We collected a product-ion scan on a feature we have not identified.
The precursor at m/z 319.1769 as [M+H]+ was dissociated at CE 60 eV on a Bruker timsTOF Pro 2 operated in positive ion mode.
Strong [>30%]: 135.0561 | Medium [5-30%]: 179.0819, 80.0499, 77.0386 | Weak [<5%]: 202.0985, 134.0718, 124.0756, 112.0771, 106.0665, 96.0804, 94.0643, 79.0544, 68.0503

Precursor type [M+H]+; M(neutral) = 319.1769 - 1.0073 = 318.1696 Da.
Accurate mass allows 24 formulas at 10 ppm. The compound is C16H22N4O3 (+1.4 ppm, 8 rings plus double bonds).
The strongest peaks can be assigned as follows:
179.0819 C9H11N2O2+, loss of C7H12N2O
135.0561 C7H7N2O+, loss of C9H16N2O2
80.0499 C5H6N+, loss of C11H17N3O3
Bond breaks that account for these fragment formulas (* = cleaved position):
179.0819 *C(=O)c1n[nH]c2c1CC(C)OC2C
Record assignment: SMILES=CCc1onc(C)c1CNC(=O)c1n[nH]c2c1CC(C)OC2C; formula=C16H22N4O3
